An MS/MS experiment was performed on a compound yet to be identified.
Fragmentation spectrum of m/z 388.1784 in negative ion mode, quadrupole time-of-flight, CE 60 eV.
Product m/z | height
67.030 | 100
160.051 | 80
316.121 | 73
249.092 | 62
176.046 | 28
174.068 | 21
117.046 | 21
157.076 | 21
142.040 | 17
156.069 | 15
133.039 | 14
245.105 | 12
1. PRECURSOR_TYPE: [M-H]-
2. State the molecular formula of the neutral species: C22H23N5O2
3. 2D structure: NC(=O)c1ccc(N2CCCC2)c(NC(=O)c2ccc(Cn3cccn3)cc2)c1
